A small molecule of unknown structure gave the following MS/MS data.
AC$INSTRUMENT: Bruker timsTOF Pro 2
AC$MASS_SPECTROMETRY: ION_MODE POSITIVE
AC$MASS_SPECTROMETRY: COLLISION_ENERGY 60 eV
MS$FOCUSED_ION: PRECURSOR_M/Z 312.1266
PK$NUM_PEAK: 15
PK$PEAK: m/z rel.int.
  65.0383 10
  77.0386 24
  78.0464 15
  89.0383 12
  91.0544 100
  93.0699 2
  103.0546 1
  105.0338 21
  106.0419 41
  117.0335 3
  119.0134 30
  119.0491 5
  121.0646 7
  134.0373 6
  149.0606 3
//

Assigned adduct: [M+H-H2O]+. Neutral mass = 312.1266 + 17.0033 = 329.1299 Da.
Of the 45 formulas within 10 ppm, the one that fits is C15H23NO5S (+0.6 ppm, RDBE 5).
Peak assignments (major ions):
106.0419 C7H6O+, loss of C8H16NO3S
105.0338 C7H5O+, loss of C8H17NO3S; benzoyl
91.0544 C7H7+, loss of C8H15NO4S
89.0383 C7H5+, loss of C8H17NO4S
77.0386 C6H5+, loss of C9H17NO4S; phenyl
Assign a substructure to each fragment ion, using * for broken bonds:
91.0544 *c1cccc(*)c1C
89.0383 *c1cccc(*)c1C
In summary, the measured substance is COC(=O)c1cccc(S(=O)(=O)NC(C)(C)C(C)(C)O)c1C, of composition C15H23NO5S.
